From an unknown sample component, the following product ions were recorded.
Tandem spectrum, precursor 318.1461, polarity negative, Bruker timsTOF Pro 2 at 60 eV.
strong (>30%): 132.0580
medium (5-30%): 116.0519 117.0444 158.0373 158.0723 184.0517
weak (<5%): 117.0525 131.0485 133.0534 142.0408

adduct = [M-H]-
formula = C16H21N3O4
smiles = COCCn1c(NC(=O)C2OCCOC2C)nc2ccccc21
